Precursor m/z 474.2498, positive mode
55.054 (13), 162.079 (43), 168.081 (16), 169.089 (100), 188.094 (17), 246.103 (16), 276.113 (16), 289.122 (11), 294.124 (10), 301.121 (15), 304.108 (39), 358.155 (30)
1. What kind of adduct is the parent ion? [M+H]+
2. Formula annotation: C27H31N5O3
3. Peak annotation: 358.155 C22H20N3O2+, 304.108 C18H14N3O2+, 276.113 C17H14N3O+, 246.103 C16H12N3+, 169.089 C12H11N+, 168.081 C12H10N+, 162.079 C9H10N2O+, 55.054 C4H7+
4. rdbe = 15
5. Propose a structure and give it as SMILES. c1c(-c2nc3cc(C(=O)N4CCC(O)C(N)C4)cc(OC)c3n2C)n(CC2CC2)c2ccccc12
6. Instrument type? Orbitrap ID-X
7. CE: NCE 60
